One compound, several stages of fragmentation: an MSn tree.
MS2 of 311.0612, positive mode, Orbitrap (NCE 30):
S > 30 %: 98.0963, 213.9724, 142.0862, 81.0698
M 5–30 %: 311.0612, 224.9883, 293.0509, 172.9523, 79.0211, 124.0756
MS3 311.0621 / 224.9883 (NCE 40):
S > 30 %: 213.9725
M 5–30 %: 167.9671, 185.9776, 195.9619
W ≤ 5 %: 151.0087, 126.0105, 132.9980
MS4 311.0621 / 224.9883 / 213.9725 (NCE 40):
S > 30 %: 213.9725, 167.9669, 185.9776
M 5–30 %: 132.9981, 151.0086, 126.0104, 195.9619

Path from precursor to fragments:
C14H16ClN2O2S+, minus C5H10O gives C9H6ClN2OS+
ADDUCT	[M+H]+
FORMULA	C14H15ClN2O2S
SMILES	c1(Cl)ccc2sc(C(=O)N3CCC(CO)CC3)nc2c1
